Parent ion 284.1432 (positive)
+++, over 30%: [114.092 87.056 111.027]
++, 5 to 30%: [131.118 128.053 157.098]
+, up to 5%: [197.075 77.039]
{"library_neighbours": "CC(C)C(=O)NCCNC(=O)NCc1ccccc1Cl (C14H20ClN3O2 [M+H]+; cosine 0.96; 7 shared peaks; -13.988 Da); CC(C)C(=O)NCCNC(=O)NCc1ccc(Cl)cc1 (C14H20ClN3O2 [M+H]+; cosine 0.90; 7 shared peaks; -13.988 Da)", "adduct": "[M+H]+", "neutral_mass": "283.1354", "formula": "C13H21N3O2S", "precursor_ion": "C13H22N3O2S+", "smiles": "CC(C)C(=O)NCCNC(=O)NCCc1cccs1", "instrument": "Bruker timsTOF Pro 2", "collision_energy": "stepped 20/40/60 eV", "ccs": "165.6"}
